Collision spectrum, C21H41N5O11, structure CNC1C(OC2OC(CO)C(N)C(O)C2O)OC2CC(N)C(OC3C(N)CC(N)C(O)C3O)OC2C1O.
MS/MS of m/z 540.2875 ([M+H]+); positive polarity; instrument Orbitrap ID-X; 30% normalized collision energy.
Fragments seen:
    96.0441,5
    111.0437,4
    144.0651,4
    162.0760,9
    163.1077,16
    180.0868,10
    181.0972,7
    199.1076,27
    200.0910,5
    201.1229,4
    217.1184,100
    271.1295,8
    344.1832,4
    378.1881,5
